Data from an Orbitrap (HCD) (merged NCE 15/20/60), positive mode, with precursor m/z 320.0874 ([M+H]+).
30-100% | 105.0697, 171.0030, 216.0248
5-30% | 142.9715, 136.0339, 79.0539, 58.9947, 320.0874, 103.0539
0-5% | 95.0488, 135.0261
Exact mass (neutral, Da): 319.0798. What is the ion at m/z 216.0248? C9H11ClNOS+. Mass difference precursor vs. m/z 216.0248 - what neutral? C8H8. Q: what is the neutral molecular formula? C17H18ClNOS. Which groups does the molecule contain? amide; thioether; benzene ring; aryl chloride. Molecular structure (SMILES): CC(Sc1ccc(Cl)cc1)C(=O)NC(C)c1ccccc1. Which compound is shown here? 2-[(4-chlorophenyl)sulfanyl]-N-(1-phenylethyl)propanamide.
